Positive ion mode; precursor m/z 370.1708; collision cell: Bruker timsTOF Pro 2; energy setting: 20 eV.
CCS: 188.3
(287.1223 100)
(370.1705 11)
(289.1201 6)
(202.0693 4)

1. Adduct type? [M+H]+
2. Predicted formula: C19H23N5OS
3. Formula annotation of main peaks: 287.1223 C16H19N2OS+, 202.0693 C12H12NS+
4. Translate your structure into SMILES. CCc1ccc(-c2nc(CN3CCOCC3c3ncnn3C)cs2)cc1
